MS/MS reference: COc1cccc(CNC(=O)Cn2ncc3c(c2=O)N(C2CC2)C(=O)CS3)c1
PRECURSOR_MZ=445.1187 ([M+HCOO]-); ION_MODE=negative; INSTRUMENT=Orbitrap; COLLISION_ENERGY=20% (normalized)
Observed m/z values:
dominant, over 30%: 44.9977	399.1126 [C19H19N4O4S-]
intermediate, 5 to 30%: 236.0490 [C10H10N3O2S-]
